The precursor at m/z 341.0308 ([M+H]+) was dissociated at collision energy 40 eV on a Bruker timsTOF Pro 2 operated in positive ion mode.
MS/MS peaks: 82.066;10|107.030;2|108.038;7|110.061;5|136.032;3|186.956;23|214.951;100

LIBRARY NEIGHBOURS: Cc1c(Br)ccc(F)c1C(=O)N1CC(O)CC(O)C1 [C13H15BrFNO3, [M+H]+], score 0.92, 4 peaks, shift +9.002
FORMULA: C14H14BrFN2O2
FRAGMENTS: 214.951 C8H5BrFO+; 186.956 C7H5BrF+; 108.038 C7H5F+; 82.066 C5H8N+
SMILES: CCc1nc(CNC(=O)c2c(F)ccc(Br)c2C)co1
